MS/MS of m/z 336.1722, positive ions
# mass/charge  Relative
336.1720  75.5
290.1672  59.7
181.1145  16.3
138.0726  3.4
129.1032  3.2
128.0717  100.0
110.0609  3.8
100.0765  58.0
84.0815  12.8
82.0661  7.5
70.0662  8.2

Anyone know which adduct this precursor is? [M+H]+. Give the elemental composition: C17H22FN3O3. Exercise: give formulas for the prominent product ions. 290.1672 C16H21FN3O+; 128.0717 C6H10NO2+; 100.0765 C5H10NO+. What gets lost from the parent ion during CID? CH2O2 (formic acid (or H2O + CO)) to 290.1672. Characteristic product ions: 70.0662 = pyrrolinium (proline/pyrrolidine immonium). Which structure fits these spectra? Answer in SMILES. O=C(O)C1CCCN1CC(=O)N1CCN(c2ccccc2F)CC1. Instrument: Bruker timsTOF Pro 2. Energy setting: stepped 20/40/60 eV. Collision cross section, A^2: 184.6.
